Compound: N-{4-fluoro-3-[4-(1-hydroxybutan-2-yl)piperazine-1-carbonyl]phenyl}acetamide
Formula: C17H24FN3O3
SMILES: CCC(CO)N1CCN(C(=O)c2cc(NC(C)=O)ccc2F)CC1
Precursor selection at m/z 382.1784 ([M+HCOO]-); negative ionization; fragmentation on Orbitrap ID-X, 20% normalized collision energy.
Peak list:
44.9977 (13), 336.1728 (100, C17H23FN3O3-)
